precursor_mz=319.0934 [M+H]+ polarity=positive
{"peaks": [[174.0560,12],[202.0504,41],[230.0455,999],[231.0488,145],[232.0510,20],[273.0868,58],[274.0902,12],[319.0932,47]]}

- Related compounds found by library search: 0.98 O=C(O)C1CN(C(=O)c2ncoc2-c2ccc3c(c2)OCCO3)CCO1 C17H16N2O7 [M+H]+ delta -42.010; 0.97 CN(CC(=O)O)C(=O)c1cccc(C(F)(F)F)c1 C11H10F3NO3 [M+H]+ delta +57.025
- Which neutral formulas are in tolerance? C12H21ClF2O3S (-2.1 ppm), C15H14N2O6 (+2.9 ppm), C11H13F3N6S (-4.2 ppm), C12H19Cl2F3N2 (-5.1 ppm), C15H23ClOS2 (-5.5 ppm); 75 CHNOPSFCl formulas within 10 ppm
- Deduce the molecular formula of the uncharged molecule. C15H14N2O6
- Elemental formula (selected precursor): C15H15N2O6+
- Exercise: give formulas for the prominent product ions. 273.0868 C14H13N2O4+; 230.0455 C12H8NO4+; 202.0504 C11H8NO3+
- Functional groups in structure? carboxylic acid; amide; benzene ring
- Which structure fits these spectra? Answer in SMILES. N(C(=O)c1ncoc1-c1ccc2c(c1)OCCO2)C(C)C(=O)O
- MS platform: Bruker timsTOF Pro 2
- CE: 20 eV
- CCS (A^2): 168.3
